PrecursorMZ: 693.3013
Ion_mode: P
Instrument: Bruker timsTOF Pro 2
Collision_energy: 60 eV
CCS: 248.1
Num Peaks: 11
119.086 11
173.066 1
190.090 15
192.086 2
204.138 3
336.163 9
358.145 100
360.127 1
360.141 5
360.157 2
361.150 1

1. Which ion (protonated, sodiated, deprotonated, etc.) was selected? [2M+Na]+
2. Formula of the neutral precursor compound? C18H25NO3S
3. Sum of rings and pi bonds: 7
4. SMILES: CCc1cccc(CC(=O)N2CCCS(=O)(=O)CC2C2CC2)c1
